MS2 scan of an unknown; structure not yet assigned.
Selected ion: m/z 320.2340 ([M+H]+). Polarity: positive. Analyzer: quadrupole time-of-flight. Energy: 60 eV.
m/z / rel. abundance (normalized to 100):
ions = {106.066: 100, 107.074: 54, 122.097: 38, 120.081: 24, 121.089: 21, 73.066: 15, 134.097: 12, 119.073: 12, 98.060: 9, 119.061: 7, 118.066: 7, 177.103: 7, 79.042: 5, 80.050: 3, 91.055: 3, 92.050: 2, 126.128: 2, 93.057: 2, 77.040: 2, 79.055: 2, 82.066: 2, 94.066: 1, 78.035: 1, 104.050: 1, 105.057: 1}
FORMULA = C18H29N3O2
GROUPS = urea, pyridine, morpholine
SMILES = CC1(C)CN(C(=O)NCC(C)(C)c2ccncc2)CC(C)(C)O1
NAME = 2,2,6,6-tetramethyl-N-[2-methyl-2-(pyridin-4-yl)propyl]morpholine-4-carboxamide
